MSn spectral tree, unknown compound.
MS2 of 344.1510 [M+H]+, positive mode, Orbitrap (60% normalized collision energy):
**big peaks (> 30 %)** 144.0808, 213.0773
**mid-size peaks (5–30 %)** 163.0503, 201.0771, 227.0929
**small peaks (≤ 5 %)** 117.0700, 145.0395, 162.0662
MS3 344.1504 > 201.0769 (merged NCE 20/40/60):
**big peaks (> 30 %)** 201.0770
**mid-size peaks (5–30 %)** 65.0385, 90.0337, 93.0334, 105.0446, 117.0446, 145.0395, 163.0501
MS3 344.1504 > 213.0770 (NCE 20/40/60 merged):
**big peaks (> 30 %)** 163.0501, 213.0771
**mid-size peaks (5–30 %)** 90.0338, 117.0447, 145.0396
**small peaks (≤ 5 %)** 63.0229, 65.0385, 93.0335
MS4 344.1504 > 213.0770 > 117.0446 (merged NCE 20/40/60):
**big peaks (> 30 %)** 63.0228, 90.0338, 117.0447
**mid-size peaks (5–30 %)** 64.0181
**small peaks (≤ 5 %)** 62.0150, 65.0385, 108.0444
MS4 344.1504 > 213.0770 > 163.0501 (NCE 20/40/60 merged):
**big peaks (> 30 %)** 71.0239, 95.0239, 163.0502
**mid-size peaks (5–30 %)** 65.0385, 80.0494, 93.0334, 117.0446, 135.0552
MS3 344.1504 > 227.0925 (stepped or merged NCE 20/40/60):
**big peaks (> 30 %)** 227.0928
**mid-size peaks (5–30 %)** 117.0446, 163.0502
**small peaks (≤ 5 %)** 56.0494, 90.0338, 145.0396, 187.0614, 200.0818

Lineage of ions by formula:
C20H18N5O+ -(C10H9N)-> C10H9N4O+
C20H18N5O+ -(C9H9N)-> C11H9N4O+
C20H18N5O+ -(C8H7N)-> C12H11N4O+
FORMULA: C20H17N5O
SMILES: c1coc(-c2ccnc3nc(CCCc4c[nH]c5ccccc45)nn23)c1
